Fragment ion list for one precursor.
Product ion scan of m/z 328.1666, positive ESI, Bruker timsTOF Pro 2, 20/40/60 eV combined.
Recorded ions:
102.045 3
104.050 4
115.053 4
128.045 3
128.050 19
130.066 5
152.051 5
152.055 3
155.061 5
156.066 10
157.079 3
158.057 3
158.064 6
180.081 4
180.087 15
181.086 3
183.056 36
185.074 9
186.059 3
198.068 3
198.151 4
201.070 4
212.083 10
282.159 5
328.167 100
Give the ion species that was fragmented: [M+H]+
exact_mass_neutral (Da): 327.1583
State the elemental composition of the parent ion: C18H22N3O3+
m/z 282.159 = C17H20N3O+
Formula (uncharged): C18H21N3O3
Which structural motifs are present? carboxylic acid; amide; benzene ring; pyrimidine
Please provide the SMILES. C(NC(=O)c1cncnc1-c1ccccc1)C(CC)(CC)C(=O)O
